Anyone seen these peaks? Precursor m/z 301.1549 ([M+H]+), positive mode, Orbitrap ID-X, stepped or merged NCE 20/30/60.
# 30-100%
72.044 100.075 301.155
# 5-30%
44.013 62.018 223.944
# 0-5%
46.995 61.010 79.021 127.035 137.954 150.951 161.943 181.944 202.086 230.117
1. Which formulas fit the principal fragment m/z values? 100.075 C5H10NO+, 72.044 C3H6NO+
2. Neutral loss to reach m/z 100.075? C12H11NO2
3. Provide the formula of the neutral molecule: C17H20N2O3
4. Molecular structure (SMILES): N(CC)(CC)C(=O)Oc1cc(=O)n2c3c(cccc13)CCC2
